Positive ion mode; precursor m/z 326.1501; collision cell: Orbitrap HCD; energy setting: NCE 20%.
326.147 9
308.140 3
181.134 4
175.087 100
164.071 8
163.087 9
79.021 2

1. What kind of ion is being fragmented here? [M+H]+
2. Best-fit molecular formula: C18H19N3O3
3. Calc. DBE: 11
4. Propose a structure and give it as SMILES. Cc1ccc(C(=O)O)cc1NCc1ccc2c(c1)n(C)c(=O)n2C
